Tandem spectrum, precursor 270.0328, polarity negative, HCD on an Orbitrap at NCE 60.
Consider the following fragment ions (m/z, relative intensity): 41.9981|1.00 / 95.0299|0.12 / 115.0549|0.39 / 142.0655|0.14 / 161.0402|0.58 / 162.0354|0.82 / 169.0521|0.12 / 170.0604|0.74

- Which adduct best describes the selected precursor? [M-H]-
- Empirical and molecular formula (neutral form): C12H11ClFNO3
- Deduced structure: O=C(O)C1CCCN1C(=O)c1cccc(F)c1Cl
